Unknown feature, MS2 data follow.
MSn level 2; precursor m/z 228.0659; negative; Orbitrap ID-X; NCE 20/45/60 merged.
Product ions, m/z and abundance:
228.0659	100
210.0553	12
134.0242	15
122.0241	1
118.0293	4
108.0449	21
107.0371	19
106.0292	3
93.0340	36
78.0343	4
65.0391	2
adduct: [M-H]-
formula: C13H11NO3
groups: amide, phenol, benzene ring
smiles: O=C(Nc1ccc(O)cc1)c1ccccc1O
name: osalmid
